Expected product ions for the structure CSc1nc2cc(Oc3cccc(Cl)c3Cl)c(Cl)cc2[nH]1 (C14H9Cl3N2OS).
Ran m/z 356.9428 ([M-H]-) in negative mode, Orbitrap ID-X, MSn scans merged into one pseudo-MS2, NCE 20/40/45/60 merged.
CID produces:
strong (>30%): 196.9574 356.9413 [C14H8Cl3N2OS-]
medium (5-30%): 57.9754 65.9982 165.9934 [C7H3ClN2O-] 211.9808 341.9181 [C13H5Cl3N2OS-]
weak (<5%): 50.0033 85.9800 152.9855
